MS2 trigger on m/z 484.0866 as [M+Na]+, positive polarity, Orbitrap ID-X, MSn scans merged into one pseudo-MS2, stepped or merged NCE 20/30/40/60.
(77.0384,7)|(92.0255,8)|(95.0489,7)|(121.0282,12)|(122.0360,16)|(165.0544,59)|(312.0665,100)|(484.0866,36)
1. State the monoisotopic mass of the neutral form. 461.0967
2. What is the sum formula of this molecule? C22H23NO6S2
3. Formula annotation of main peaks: 312.0665 C15H15NNaO3S+, 165.0544 C9H9O3+, 122.0360 C7H6O2+, 121.0282 C7H5O2+, 92.0255 C6H4O+
4. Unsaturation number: 12
5. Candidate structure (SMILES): COc1ccc(S(=O)(=O)C(CNC(=O)c2cccc(OC)c2OC)c2cccs2)cc1
